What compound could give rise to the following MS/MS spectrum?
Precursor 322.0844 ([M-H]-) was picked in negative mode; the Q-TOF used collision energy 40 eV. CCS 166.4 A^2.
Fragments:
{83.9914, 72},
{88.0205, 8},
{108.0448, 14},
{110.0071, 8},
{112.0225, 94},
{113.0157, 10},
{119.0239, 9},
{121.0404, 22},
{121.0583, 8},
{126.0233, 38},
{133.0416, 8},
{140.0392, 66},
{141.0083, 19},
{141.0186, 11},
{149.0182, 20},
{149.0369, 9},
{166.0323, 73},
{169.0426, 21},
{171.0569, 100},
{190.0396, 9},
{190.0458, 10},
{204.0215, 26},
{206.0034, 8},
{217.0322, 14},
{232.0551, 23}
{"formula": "C12H16F3N3O2S", "smiles": "CC(NC(=O)C1COCCN1CC(F)(F)F)c1nccs1"}
